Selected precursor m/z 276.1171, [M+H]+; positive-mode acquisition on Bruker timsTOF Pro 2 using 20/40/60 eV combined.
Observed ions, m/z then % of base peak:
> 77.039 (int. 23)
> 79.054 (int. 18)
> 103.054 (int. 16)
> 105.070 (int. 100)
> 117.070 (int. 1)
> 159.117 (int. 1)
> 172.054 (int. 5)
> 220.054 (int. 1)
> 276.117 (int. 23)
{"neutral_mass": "275.1092", "fragments": "172.054 C6H10N3OS+, 105.070 C8H9+, 103.054 C8H7+, 79.054 C6H7+, 77.039 C6H5+", "formula": "C14H17N3OS", "groups": "thioether, benzene ring", "smiles": "C=C(C)CSc1n[nH]c(=O)n1CCc1ccccc1"}
